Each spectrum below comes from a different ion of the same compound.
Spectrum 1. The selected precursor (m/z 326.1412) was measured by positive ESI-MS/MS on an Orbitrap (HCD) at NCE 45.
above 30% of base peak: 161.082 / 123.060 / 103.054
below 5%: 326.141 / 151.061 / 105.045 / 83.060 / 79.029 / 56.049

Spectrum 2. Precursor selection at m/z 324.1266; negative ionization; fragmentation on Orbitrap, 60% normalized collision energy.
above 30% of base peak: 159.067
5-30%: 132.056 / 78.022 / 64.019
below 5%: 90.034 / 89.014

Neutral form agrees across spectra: 325.1339 from 326.1412 as [M+H]+, 325.1339 from 324.1266 as [M-H]-.
- Give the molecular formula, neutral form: C17H16FN5O
- Exercise: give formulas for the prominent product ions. from the [M+H]+ precursor, 161.082 C8H9N4+, 123.060 C8H8F+, 103.054 C8H7+
- Which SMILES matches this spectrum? O=C(NCCc1ccc(F)cc1)c1ccc2nnc(C3CC3)n2n1
